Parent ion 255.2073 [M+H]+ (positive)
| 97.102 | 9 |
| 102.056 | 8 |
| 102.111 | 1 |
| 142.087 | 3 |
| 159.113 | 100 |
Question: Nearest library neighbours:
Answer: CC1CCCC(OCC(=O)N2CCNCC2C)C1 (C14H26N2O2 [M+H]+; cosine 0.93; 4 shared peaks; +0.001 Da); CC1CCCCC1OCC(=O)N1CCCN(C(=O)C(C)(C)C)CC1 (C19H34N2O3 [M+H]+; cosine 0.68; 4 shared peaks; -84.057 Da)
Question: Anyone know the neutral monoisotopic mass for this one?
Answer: 254.1994
Question: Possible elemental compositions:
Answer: C14H26N2O2 (+2.3 ppm), C7H23FN8O (+8.4 ppm)
Question: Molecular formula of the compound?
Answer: C14H26N2O2
Question: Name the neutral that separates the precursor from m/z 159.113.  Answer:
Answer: C7H12
Question: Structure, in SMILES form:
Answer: CC1CN(C(=O)COC2CCCCC2C)CCN1
Question: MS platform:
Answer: Bruker timsTOF Pro 2
Question: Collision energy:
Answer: 20 eV
Question: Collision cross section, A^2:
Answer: 164.5
